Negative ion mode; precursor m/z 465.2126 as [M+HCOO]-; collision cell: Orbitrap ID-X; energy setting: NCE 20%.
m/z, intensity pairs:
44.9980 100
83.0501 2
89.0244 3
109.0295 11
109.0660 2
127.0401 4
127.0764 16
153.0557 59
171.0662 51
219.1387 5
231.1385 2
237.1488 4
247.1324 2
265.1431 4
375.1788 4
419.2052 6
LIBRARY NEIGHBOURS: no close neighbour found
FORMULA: C23H32O7
PRECURSOR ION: C24H33O9-
FRAGMENTS: 171.0662 C8H11O4-; 153.0557 C8H9O3-; 127.0764 C7H11O2-; 109.0295 C6H5O2-; 44.9980 CHO2-
CLASS: Naphthofurans
NP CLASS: Terpenoids > Sesquiterpenoids
SMILES: C(C)(O)C(O)C=CC=CC(=O)OC1C=C2COC(=O)C2(O)C2(C)CCCC(C)(C)C12
NAME: threo-6'-Hydroxyustusolate C
